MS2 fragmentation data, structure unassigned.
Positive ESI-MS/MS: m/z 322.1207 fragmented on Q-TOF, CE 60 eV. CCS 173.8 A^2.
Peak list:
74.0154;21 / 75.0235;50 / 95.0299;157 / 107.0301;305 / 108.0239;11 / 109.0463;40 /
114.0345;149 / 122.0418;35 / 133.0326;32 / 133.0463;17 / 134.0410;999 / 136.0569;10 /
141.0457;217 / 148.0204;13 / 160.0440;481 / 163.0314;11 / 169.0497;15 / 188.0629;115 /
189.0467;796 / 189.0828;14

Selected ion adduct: [M+H]+. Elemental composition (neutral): C15H16FN3O4. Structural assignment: COCC(C)(NC(=O)c1ccn(-c2cccc(F)c2)n1)C(=O)O.
